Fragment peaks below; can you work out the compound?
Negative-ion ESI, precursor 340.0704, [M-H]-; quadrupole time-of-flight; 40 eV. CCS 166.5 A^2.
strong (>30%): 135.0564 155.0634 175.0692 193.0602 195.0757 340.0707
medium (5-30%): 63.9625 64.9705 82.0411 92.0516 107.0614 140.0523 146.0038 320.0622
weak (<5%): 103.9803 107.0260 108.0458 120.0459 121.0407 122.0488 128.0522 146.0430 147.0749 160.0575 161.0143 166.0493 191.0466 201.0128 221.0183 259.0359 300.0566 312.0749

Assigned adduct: [M-H]-. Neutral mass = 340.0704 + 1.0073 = 341.0777 Da.
Mass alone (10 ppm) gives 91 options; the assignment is C10H14F3N5O3S, error +2.1 ppm, RDBE 5.
Interpretation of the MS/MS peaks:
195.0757 C7H10F3N2O-, loss of C3H3N3O2S
193.0602 C7H8F3N2O-, loss of C3H5N3O2S
175.0692 C7H9F2N2O-, loss of C3H4FN3O2S
140.0523 C7H7FNO-, loss of C3H6F2N4O2S
63.9625 O2S-, loss of C10H13F3N5O
Cleavage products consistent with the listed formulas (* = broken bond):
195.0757 *NC1CCCN(CC(F)(F)F)C1=O
193.0602 *NC1CCCN(CC(F)(F)F)C1=O
ID: Cn1nncc1S(=O)(=O)NC1CCCN(CC(F)(F)F)C1=O  FORMULA: C10H14F3N5O3S
